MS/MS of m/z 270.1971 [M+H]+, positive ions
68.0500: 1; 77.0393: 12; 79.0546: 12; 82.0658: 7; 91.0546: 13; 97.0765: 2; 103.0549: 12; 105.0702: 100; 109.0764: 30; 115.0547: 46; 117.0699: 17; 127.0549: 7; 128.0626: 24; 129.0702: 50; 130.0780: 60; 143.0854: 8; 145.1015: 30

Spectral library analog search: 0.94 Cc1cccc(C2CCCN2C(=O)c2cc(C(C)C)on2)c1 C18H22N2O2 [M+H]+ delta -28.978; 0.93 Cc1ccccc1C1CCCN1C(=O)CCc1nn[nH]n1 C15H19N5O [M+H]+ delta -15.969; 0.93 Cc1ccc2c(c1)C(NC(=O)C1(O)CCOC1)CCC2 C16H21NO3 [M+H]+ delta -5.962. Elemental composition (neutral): C17H23N3. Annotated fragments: 130.0780 C10H10+, 129.0702 C10H9+, 105.0702 C8H9+. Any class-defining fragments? 91.0546 = benzyl/tropylium; 77.0393 = phenyl. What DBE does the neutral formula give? 8. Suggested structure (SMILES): Cc1ccc2c(c1)C(NCc1c(C)n[nH]c1C)CCC2. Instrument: Bruker timsTOF Pro 2. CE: 60 eV. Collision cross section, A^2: 251.2.
